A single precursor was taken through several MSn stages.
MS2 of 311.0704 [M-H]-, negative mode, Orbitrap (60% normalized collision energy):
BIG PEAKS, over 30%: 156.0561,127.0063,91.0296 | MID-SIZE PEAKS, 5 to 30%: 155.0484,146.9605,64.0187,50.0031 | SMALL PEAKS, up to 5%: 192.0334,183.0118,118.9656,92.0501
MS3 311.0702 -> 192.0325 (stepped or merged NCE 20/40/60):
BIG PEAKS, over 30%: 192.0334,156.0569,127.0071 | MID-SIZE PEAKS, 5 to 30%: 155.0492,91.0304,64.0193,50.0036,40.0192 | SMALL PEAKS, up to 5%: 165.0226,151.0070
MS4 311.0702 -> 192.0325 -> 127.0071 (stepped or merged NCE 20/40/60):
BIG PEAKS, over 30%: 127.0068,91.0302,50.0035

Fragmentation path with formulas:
C16H12ClN4O- -(C7H5NO)-> C9H7ClN3-
1. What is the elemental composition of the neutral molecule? C16H13ClN4O
2. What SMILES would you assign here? Cc1c(C(=O)Nc2ccccc2)cnn1-c1cccnc1Cl
